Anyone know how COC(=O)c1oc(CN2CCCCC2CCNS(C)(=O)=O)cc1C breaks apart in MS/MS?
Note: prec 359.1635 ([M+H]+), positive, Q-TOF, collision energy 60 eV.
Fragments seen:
65.0393: 22 <C5H5+>; 67.0548: 6 <C5H7+>; 82.0418: 27 <C5H6O+>; 93.0339: 73 <C6H5O+>; 95.0493: 4 <C6H7O+>; 97.0653: 63 <C6H9O+>; 125.0602: 100 <C7H9O2+>; 153.0551: 54 <C8H9O3+>
Ion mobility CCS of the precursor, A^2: 178.0
